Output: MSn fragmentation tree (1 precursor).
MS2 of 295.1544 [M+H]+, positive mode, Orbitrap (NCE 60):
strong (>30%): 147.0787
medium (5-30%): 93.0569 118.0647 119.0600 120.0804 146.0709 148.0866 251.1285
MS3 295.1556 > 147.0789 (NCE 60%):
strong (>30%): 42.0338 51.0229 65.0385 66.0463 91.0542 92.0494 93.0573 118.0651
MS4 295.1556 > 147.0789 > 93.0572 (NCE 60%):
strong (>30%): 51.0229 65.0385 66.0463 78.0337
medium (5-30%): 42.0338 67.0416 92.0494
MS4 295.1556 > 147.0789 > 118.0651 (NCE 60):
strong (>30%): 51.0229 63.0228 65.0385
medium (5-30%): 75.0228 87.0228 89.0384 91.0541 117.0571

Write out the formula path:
C17H19N4O+ -(C9H10NO)-> C8H9N3+ -(C2H2N2)-> C6H7N+
C17H19N4O+ -(C9H10NO)-> C8H9N3+ -(HN2)-> C8H8N+
FORMULA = C17H18N4O
SMILES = Cc1cccc(N(C)C(=O)c2cc(C)nc3n[nH]c(C)c23)c1
